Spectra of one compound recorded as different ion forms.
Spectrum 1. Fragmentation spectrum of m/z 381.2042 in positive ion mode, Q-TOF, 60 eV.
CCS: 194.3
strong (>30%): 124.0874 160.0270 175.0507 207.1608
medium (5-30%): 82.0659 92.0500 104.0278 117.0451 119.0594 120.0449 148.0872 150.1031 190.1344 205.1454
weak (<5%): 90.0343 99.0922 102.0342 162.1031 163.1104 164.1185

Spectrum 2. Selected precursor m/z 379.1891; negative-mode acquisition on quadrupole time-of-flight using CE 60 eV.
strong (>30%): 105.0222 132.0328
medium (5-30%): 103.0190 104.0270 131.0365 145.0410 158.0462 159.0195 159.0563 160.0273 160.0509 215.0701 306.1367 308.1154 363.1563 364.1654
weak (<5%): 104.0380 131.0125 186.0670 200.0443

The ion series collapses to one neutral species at 380.1969 from 381.2042 as [M+H]+, 380.1964 from 379.1891 as [M-H]-.
1. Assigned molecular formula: C20H24N6O2
2. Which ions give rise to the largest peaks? from the [M+H]+ precursor, 207.1608 C11H19N4+; 190.1344 C11H16N3+; 175.0507 C9H7N2O2+; 150.1031 C8H12N3+; 124.0874 C6H10N3+
3. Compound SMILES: COc1cccc2c(C(=O)N3CCC(c4nnc5n4CCCC5)CC3)n[nH]c12
